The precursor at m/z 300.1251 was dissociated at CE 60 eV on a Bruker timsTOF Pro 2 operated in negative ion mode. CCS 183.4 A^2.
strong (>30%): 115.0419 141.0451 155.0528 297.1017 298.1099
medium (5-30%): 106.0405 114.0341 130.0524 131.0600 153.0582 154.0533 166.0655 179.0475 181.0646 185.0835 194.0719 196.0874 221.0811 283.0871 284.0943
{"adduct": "[M-H]-", "formula": "C18H15N5", "smiles": "n1c(C)cc(Nc2ccc3[nH]ccc3c2)nc1-c1ccccn1"}
